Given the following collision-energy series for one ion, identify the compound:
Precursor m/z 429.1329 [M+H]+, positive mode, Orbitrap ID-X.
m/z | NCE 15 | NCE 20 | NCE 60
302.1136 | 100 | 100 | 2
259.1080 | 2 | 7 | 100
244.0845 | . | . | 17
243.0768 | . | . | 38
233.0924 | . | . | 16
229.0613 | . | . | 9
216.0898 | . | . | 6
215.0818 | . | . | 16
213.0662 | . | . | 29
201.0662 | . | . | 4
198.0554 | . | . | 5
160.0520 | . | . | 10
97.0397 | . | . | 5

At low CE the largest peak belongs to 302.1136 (C15H16N3O4+); by high CE, 259.1080 (C14H15N2O3+) is largest.
Formula	C21H21ClN4O4
Smiles	COc1ccc(-c2ccc(=O)n(CCNC(=O)Nc3ccccc3Cl)n2)cc1OC
